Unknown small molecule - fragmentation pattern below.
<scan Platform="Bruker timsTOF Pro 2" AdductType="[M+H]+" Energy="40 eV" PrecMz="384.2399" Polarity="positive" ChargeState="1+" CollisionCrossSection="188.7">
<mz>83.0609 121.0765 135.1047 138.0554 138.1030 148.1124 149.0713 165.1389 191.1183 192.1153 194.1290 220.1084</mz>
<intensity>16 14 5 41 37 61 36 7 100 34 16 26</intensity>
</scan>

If [M+H]+ is correct, the neutral compound is 384.2399 - 1.0073 = 383.2326 Da.
Mass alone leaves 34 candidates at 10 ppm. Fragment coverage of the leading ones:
C21H29N5O2 +1.3 ppm, 100%
C18H30FN5O3 -1.7 ppm, 100%
C19H34N3O3P -3.0 ppm, 100%
C20H34ClN3O2 -3.5 ppm, 93%
C18H33N5O2S -7.5 ppm, 100%
Candidate C21H29N5O2 preferred (+1.3 ppm, RDBE 10); candidates such as C18H30FN5O3 achieve the same coverage only with more heteroatom kinds.
So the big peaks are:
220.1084 C11H14N3O2+, loss of C10H16N2
192.1153 C10H14N3O+, loss of C11H16N2O
191.1183 C11H15N2O+, loss of C10H15N3O
149.0713 C8H9N2O+, loss of C13H21N3O
148.1124 C10H14N+, loss of C11H16N4O2
138.1030 C7H12N3+, loss of C14H18N2O2
138.0554 C7H8NO2+, loss of C14H22N4
Cleaved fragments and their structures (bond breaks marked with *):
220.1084 *C(=O)C1CC(=O)N(CC)C1c1nccn1C
192.1153 *C1CC(=O)N(CC)C1c1nccn1C
191.1183 *C(=O)NCC(C)(C)c1ccc(C)cn1
148.1124 *CC(C)(C)c1ccc(C)cn1
So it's CCN1C(=O)CC(C(=O)NCC(C)(C)c2ccc(C)cn2)C1c1nccn1C, which fits C21H29N5O2.
Because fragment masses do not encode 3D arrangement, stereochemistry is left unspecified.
